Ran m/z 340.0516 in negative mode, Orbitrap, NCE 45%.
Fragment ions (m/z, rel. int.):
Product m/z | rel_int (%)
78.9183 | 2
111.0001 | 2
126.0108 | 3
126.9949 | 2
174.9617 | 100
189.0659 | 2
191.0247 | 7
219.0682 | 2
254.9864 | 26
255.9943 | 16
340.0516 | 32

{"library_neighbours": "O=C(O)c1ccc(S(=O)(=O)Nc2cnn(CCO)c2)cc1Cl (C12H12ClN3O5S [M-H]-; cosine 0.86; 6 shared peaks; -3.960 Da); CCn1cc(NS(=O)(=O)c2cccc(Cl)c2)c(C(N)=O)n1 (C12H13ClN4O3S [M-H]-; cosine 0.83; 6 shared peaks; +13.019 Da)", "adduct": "[M-H]-", "neutral_mass": "341.0601", "formula": "C14H16ClN3O3S", "fragments": "255.9943 C9H7ClN3O2S-", "smiles": "O=S(=O)(Nc1cnn(C2CCOCC2)c1)c1cccc(Cl)c1"}
